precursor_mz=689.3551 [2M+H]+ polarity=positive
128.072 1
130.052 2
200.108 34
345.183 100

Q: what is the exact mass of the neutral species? 344.1736. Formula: C19H24N2O4. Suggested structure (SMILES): O=C(O)CC1CN(C(=O)c2cn(CC(C)C)c3ccccc23)CCO1. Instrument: Bruker timsTOF Pro 2. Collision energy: stepped 20/40/60 eV. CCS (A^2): 251.7.
